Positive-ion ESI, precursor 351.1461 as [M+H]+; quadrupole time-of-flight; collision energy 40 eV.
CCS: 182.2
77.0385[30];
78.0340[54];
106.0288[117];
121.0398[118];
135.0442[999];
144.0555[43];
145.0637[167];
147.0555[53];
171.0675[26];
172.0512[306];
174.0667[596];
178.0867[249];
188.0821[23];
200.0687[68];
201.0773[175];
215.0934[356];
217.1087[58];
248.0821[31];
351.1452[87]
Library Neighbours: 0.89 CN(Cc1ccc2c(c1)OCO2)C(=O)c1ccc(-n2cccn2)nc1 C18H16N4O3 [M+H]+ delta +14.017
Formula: C19H18N4O3
Fragments: 215.0934 C11H11N4O+, 201.0773 C10H9N4O+, 178.0867 C10H12NO2+, 174.0667 C9H8N3O+, 172.0512 C9H6N3O+, 145.0637 C10H9O+, 135.0442 C8H7O2+, 106.0288 C6H4NO+
Groups: amide, benzene ring, pyridine, pyrazole
Smiles: CCN(Cc1ccc2c(c1)OCO2)C(=O)c1ccc(-n2cccn2)nc1
Name: N-[(1,3-dioxaindan-5-yl)methyl]-N-ethyl-6-(1H-pyrazol-1-yl)pyridine-3-carboxamide
